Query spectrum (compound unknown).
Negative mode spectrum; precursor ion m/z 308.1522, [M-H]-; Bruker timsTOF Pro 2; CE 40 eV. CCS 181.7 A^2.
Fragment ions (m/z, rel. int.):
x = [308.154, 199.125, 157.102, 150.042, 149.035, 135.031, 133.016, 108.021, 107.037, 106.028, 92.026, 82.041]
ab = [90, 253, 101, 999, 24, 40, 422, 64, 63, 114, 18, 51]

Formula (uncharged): C17H19N5O. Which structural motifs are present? aniline nitrogen; benzene ring; pyrazole; pyrimidine. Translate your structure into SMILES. CC(C)c1ccc2c(c1)C(Nc1nc(=O)c3cn[nH]c3[nH]1)CC2.
